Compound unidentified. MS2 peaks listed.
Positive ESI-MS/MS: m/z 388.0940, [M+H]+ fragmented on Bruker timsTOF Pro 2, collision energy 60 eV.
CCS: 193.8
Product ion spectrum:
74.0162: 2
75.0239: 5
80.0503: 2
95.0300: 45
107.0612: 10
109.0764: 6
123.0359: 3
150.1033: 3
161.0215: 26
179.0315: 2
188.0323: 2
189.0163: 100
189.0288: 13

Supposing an [M+H]+ ion, M works out to 388.0940 - 1.0073 = 387.0867 Da.
Candidate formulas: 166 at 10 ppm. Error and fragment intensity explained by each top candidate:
C14H10F5N7O +0.1 ppm, 100%
C18H14FN3O6 +0.2 ppm, 100%
C16H16F3N3O3S +0.7 ppm, 100%
C16H14ClF4N5 -1.7 ppm, 100%
C12H15F2N9S2 +1.9 ppm, 100%
Spectrum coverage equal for C16H16F3N3O3S and C14H10F5N7O. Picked C16H16F3N3O3S, +0.7 ppm, RDBE 9.
Peak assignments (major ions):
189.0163 C8H4F3O2+, loss of C8H13N3OS
161.0215 C7H4F3O+, loss of C9H13N3O2S
109.0764 C6H9N2+, loss of C10H8F3NO3S
Structural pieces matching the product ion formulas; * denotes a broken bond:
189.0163 *C(=O)c1ccc(OC(F)(F)F)cc1
161.0215 *c1ccc(OC(F)(F)F)cc1
109.0764 *CC(*)c1cnn(C)c1
Compound: 3-(1-methyl-1H-pyrazol-4-yl)-4-[4-(trifluoromethoxy)benzoyl]-1lambda4-thiomorpholin-1-one. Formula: C16H16F3N3O3S. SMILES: Cn1cc(C2CS(=O)CCN2C(=O)c2ccc(OC(F)(F)F)cc2)cn1.
